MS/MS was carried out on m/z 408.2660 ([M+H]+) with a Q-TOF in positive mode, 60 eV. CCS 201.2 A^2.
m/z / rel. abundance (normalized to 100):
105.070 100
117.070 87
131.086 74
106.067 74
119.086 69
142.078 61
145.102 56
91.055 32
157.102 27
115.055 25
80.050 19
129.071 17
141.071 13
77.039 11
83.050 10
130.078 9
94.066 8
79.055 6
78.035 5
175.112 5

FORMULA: C25H33N3O2
SMILES: Cc1ccccc1C1(C(=O)NC2CCN(C(C)c3ccncc3)CC2)CCOCC1
